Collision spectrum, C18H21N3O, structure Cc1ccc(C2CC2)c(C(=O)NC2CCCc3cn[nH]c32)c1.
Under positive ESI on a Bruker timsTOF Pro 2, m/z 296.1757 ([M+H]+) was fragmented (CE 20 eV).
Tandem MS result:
121.0764	43	C7H9N2+
131.0859	5	C10H11+
159.0808	12	C11H11O+
176.1075	100	C11H14NO+
296.1761	4	C18H22N3O+
CCS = 172.1
